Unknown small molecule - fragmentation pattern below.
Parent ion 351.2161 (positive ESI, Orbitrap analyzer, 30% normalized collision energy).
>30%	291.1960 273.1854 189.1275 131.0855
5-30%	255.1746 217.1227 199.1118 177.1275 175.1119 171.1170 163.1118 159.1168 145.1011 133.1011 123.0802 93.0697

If [M+H]+ is correct, the neutral compound is 351.2161 - 1.0073 = 350.2088 Da.
Candidate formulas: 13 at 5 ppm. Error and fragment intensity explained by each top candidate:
C20H30O5 -1.4 ppm, 91%
C21H31FOS +2.5 ppm, 64%
C13H27FN6O4 +3.0 ppm, 53%
Under C20H30O5, m/z 291.1960 reads as C18H27O3+; under C21H31FOS it has no valid formula.
Result: C20H30O5 explains the most MS/MS signal at -1.4 ppm, RDBE 6.
Peak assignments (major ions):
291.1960 C18H27O3+, loss of acetic acid (C2H4O2)
273.1854 C18H25O2+, loss of C2H6O3
189.1275 C13H17O+, loss of C7H14O4
177.1275 C12H17O+, loss of C8H14O4
131.0855 C10H11+, loss of C10H20O5
What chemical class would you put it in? Fatty acids and conjugates
The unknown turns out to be 4-acetyloxy-8-(3-oxo-2-pent-2-enylcyclopenten-1-yl)octanoic acid; its formula is C20H30O5 and its SMILES is CCC=CCC1=C(CCCCC(CCC(=O)O)OC(C)=O)CCC1=O.
